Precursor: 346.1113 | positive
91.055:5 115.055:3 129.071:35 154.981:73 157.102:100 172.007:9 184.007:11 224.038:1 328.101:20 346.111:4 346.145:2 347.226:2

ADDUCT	[M+H]+
CANDIDATE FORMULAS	C18H19NO4S (+1.6 ppm), C9H20ClN5O7 (-3.2 ppm), C11H22ClFN3O4P (+5.7 ppm), C11H11F4N9 (-9.7 ppm); 76 CHNOPSFCl formulas within 10 ppm
FORMULA	C18H19NO4S
FRAGMENTS	328.101 C18H18NO3S+, 184.007 C7H6NO3S+, 172.007 C6H6NO3S+, 157.102 C12H13+, 154.981 C6H3O3S+, 129.071 C10H9+, 115.055 C9H7+, 91.055 C7H7+
DIAGNOSTIC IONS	91.055 = benzyl/tropylium
SMILES	O=C(O)c1csc(C(=O)NCC2(CO)CCC2c2ccccc2)c1
INSTRUMENT	Bruker timsTOF Pro 2
COLLISION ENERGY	20 eV
CCS	182.8
